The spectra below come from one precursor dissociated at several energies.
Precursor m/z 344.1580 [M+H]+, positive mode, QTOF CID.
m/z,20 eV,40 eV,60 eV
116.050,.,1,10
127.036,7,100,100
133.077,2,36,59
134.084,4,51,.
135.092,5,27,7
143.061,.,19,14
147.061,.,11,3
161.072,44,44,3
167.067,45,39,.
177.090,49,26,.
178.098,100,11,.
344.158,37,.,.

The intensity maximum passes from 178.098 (C9H12N3O+) at low energy to 127.036 (C7H5F2+) at high energy.
1. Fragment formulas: 178.098 C9H12N3O+, 177.090 C9H11N3O+, 167.067 C10H9F2+, 161.072 C9H9N2O+, 147.061 C10H8F+, 143.061 C9H7N2+, 135.092 C8H11N2+, 134.084 C8H10N2+
2. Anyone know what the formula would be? C19H19F2N3O
3. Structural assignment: NC(=O)N1CCc2ccc(NC3CC(c4cc(F)cc(F)c4)C3)cc21
